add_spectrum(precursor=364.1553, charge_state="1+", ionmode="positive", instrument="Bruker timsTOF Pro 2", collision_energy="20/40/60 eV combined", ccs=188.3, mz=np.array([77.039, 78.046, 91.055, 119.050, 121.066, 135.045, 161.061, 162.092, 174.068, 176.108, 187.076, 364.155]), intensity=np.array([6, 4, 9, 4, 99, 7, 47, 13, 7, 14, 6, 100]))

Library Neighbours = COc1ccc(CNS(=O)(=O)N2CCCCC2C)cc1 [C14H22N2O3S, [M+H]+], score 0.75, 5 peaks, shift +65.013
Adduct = [M+H]+
Neutral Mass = 363.1471
Formula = C22H21NO4
Precursor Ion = C22H22NO4+
Diagnostic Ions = 121.066 = methoxybenzyl; 91.055 = benzyl/tropylium; 77.039 = phenyl
Smiles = COc1ccc(CN(C(=O)c2cc(=O)c3cc(C)ccc3o2)C2CC2)cc1
